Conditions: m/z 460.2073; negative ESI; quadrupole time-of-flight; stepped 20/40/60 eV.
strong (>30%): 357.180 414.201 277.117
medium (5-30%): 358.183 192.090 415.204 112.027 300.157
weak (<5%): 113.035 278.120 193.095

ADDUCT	[M+HCOO]-
NEUTRAL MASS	415.2083
NEUTRAL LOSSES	CH2O2 (formic acid from the adduct) to 414.201
FORMULA	C20H28F3N3O3
GROUPS	amide, pyridine, trifluoromethyl
SMILES	CCc1cc(C(=O)N(CC(=O)NC)CC2CCC(C(F)(F)F)CC2)cn(C)c1=O
